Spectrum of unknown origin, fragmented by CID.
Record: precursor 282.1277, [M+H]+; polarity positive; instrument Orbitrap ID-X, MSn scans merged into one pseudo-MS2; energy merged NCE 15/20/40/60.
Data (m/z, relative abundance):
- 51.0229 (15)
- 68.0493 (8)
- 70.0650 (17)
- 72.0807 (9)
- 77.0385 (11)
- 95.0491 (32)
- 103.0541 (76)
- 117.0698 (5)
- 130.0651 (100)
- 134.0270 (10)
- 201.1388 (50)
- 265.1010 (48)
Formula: C13H19N3O2S
Smiles: NC1c2ccccc2CC1NS(=O)(=O)N1CCCC1
